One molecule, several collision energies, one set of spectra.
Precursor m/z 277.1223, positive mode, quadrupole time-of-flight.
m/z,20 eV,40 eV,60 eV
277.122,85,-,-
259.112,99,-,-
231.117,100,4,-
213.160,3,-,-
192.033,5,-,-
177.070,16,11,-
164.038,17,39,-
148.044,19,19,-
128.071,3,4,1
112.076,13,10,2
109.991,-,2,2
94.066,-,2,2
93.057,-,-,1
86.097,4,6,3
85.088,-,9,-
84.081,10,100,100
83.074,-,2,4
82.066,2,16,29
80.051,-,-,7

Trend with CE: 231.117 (C10H19N2O2S+) dominant early, 84.081 (C5H10N+) dominant late.
Question: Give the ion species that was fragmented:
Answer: [M+H]+
Question: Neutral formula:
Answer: C11H20N2O4S
Question: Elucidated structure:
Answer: O=C(O)C1CCN(S(=O)(=O)N2CCCCC2)CC1
